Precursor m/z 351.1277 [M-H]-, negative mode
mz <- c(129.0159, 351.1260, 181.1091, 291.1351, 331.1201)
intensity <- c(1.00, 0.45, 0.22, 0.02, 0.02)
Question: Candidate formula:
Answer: C16H18F2N4O3
Question: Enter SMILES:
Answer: n1cnc(C2CCOC2CN(C)C(=O)COc2ccc(F)cc2F)[nH]1
Question: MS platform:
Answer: Bruker timsTOF Pro 2
Question: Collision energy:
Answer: 20 eV
Question: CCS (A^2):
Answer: 188.3
